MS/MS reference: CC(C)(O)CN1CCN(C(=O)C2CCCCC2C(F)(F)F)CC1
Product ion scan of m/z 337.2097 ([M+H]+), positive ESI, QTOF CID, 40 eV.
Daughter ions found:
319.1994[46] (C16H26F3N2O+); 248.1262[45] (C12H17F3NO+); 159.1498[16] (C8H19N2O+); 151.0736[37] (C7H10F3+); 141.1392[100] (C8H17N2+); 131.0676[98] (C7H9F2+); 111.0613[31]; 98.0974[21] (C6H12N+)
Collision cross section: 177.7
